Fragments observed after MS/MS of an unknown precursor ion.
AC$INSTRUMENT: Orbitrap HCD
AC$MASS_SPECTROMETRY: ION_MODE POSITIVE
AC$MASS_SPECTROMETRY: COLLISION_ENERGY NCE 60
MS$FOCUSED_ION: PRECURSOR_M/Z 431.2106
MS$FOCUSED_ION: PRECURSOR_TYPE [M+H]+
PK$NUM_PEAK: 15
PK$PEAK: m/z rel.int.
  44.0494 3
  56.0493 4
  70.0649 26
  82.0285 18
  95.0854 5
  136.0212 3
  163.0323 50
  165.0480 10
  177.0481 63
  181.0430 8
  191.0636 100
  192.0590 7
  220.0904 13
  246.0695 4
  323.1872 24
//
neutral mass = 430.2039
precursor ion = C22H31N4O3S+
fragments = 191.0636 C10H11N2S+, 177.0481 C9H9N2S+, 163.0323 C8H7N2S+, 82.0285 C4H4NO+, 70.0649 C4H8N+
formula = C22H30N4O3S
rdbe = 10
groups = ester; urea; thiophene; pyrazole
smiles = CCOC(=O)C1CCC(CNC(=O)N2CCCn3nc(-c4cccs4)cc3C2)CC1
